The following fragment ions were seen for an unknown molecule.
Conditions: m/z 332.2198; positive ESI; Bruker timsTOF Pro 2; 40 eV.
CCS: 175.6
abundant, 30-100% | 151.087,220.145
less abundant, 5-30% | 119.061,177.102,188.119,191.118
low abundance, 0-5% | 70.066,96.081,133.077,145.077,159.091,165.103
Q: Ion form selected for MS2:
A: [M+H]+
Q: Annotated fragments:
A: 220.145 C12H18N3O+; 191.118 C11H15N2O+; 188.119 C11H14N3+; 177.102 C10H13N2O+; 151.087 C8H11N2O+; 145.077 C9H9N2+; 119.061 C7H7N2+
Q: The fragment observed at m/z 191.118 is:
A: C11H15N2O+
Q: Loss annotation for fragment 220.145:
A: C4H8N4
Q: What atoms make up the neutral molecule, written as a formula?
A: C16H25N7O
Q: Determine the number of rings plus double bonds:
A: 8
Q: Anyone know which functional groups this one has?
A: methoxy; tertiary amine; piperidine; pyrimidine
Q: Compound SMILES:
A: CCCn1nnnc1CN1CCCC(c2ccnc(COC)n2)C1
